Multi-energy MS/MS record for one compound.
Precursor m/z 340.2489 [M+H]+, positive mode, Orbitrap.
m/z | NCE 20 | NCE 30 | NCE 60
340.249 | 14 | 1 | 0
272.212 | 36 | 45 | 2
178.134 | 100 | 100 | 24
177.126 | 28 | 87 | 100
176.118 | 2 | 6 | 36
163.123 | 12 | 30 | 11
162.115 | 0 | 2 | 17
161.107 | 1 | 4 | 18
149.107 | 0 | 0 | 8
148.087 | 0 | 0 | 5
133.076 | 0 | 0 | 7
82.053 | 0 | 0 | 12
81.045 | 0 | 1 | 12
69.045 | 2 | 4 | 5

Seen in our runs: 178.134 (C10H16N3+) tops the low-energy scan, 177.126 (C10H15N3+) tops the high-energy scan.
Question: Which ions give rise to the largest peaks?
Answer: 272.212 C17H26N3+; 178.134 C10H16N3+; 177.126 C10H15N3+; 176.118 C10H14N3+; 163.123 C10H15N2+; 162.115 C10H14N2+; 161.107 C10H13N2+; 82.053 C4H6N2+
Question: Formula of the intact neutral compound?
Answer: C20H29N5
Question: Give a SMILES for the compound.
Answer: C(NCc1ccnc(N2CCCC2)c1)(c1ncc[nH]1)C1CCCCC1
